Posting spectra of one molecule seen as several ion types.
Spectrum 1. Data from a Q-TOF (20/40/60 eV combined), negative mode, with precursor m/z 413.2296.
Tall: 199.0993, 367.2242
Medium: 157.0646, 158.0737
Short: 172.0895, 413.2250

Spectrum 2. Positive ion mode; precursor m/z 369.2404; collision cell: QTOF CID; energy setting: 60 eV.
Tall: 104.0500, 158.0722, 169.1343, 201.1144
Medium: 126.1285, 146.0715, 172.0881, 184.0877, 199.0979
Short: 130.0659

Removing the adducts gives 368.2314 from 413.2296 as [M+HCOO]-, 368.2331 from 369.2404 as [M+H]+.
{"formula": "C20H28N6O", "fragments": "from the [M+HCOO]- precursor, 367.2242 C20H27N6O-, 199.0993 C11H11N4-, 172.0895 C10H10N3-, 158.0737 C9H8N3-", "smiles": "C1(CCNC(=O)N2CCn3c(nnc3-c3ccccc3)C2)CCN(C)CC1"}
